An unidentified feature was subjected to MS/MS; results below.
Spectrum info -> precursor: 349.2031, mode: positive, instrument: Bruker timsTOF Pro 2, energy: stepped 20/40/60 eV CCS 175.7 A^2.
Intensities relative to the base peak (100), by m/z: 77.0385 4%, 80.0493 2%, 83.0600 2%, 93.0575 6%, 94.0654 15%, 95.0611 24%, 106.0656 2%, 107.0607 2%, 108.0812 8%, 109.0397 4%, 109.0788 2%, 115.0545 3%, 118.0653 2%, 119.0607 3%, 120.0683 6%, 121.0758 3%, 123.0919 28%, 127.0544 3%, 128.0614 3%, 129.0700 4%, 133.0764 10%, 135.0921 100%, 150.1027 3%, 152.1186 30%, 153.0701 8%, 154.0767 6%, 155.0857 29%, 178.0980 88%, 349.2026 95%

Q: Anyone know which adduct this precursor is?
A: [M+H]+
Q: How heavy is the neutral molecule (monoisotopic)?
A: 348.1950
Q: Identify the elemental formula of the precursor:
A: C21H25N4O+
Q: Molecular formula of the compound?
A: C21H24N4O
Q: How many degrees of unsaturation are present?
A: 12
Q: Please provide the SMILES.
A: N1(C(=O)NCCc2ccc3ccccc3c2)CCC(c2cnn(C)c2)C1
